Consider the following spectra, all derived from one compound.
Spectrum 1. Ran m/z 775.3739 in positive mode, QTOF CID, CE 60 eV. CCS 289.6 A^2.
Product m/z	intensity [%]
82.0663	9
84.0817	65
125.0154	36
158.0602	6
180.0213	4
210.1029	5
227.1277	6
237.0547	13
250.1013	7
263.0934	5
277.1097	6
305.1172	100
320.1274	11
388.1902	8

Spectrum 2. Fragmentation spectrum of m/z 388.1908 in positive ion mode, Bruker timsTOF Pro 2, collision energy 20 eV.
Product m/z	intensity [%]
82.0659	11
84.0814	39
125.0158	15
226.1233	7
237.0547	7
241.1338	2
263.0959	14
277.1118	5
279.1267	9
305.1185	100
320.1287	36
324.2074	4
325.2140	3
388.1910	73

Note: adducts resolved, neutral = 387.1833 from 775.3739 as [2M+H]+; 387.1835 from 388.1908 as [M+H]+.
What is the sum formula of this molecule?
C20H26ClN5O
What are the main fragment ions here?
from the [2M+H]+ precursor, 320.1274 C15H19ClN5O+; 305.1172 C15H18ClN4O+; 125.0154 C7H6Cl+; 84.0817 C5H10N+; 82.0663 C5H8N+
SMILES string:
O=C(c1cn(C2CCNCC2)nn1)N(Cc1ccccc1Cl)C1CCCC1
